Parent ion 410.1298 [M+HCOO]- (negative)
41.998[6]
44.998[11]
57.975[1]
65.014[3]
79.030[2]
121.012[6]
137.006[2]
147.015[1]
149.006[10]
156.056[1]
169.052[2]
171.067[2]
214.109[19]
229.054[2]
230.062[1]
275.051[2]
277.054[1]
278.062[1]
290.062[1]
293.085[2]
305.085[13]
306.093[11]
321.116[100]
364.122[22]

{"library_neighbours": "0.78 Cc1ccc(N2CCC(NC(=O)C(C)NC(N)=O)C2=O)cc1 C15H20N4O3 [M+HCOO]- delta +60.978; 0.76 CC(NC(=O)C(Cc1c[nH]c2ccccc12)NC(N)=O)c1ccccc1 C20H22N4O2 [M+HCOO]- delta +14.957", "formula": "C19H19N5OS", "smiles": "CCc1c(C#N)c(SC(C(N)=O)c2ccccc2)nc(N(C)C)c1C#N", "instrument": "Orbitrap ID-X, MSn scans merged into one pseudo-MS2", "collision_energy": "stepped or merged NCE 15/20/40/60"}
